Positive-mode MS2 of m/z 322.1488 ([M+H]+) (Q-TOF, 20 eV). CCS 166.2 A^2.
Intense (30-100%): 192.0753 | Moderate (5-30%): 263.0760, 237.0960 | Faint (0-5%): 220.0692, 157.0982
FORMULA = C12H18F3N5O2
NAME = 3-(propan-2-yl)-1-(2-{[1-(2,2,2-trifluoroethyl)-1H-pyrazol-3-yl]amino}propanoyl)urea
SMILES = C(n1ccc(NC(C)C(=O)NC(=O)NC(C)C)n1)C(F)(F)F
